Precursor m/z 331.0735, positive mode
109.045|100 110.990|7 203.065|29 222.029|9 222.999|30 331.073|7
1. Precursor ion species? [M+H]+
2. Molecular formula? C17H15FN2S2
3. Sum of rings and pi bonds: 11
4. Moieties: thioether, benzene ring, thiophene, pyrimidine, aryl fluoride
5. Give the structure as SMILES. Cc1nc(SCc2ccc(F)cc2)c2c3c(sc2n1)CCC3
6. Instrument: Orbitrap ID-X
7. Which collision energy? 45% (normalized)
